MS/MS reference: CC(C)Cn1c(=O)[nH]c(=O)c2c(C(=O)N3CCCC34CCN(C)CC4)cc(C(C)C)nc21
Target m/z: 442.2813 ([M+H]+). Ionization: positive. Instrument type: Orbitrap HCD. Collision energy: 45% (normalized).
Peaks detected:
+++ [above 30% of base peak]	95.085 [C7H11+] / 288.134 [C15H18N3O3+]
++ [5-30%]	44.049 [C2H6N+] / 67.054 [C5H7+] / 96.080 [C6H10N+] / 112.112 [C7H14N+] / 138.127 [C9H16N+] / 232.072 [C11H10N3O3+] / 442.282 [C24H36N5O3+]
+ [below 5%]	55.054 [C4H7+] / 70.065 [C4H8N+] / 73.064 / 93.070 [C7H9+] / 155.154 [C9H19N2+] / 305.161 [C15H21N4O3+] / 399.239 [C22H31N4O3+]
